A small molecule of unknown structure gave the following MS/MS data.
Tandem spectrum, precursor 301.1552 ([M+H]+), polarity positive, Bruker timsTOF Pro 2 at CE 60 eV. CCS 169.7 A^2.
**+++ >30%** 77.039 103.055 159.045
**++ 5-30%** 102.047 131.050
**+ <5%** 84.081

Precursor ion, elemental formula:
C17H21N2O3+
Name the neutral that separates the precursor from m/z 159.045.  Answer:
C7H14N2O
Top-ranked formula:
C17H20N2O3
Rings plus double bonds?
9
Please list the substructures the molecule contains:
amide, lactam, benzene ring, furan
What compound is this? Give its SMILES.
Cc1oc2ccccc2c1C(=O)N(C)C1CCCCNC1=O
